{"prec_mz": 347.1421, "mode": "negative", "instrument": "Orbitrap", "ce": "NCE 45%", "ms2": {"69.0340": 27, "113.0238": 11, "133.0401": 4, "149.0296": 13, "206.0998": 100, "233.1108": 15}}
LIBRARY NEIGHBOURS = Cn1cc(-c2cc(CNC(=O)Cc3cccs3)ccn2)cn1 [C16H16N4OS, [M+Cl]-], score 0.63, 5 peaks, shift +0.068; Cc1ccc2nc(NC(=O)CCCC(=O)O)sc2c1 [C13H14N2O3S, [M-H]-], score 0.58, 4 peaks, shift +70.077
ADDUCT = [M-H]-
FORMULA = C18H24N2O3S
RDBE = 8
SMILES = CC(C)(C)C1CCc2c(sc(NC(=O)CCCC(=O)O)c2C#N)C1
